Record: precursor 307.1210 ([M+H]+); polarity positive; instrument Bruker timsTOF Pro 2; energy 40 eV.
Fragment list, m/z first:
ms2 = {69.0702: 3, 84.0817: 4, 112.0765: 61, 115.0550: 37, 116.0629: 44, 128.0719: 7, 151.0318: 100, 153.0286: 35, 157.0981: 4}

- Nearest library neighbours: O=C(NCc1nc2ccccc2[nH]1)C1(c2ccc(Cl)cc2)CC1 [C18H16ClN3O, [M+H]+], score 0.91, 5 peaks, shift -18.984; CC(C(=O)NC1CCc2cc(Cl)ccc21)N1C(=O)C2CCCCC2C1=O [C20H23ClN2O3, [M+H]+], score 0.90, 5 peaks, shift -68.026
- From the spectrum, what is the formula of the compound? C16H19ClN2O2
- Any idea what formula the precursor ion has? C16H20ClN2O2+
- Which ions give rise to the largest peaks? 151.0318 C9H8Cl+, 116.0629 C9H8+, 112.0765 C6H10NO+
- Ring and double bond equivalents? 8
- Proposed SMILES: CC1(C(=O)NC2CCc3c(Cl)cccc32)CCC(=O)NC1
